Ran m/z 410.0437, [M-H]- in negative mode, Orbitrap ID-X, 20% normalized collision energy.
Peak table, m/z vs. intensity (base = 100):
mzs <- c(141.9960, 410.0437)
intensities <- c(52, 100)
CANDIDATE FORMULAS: C20H14FN3O2S2 (-0.4 ppm), C23H13N3OS2 (+2.4 ppm), C19H13N3O6S (-3.7 ppm); 117 CHNOPSFCl formulas within 5 ppm
FORMULA: C20H14FN3O2S2
RDBE: 15
SMILES: O=S(=O)(Nc1ccccc1-c1csc(-c2ccccc2F)n1)c1cccnc1
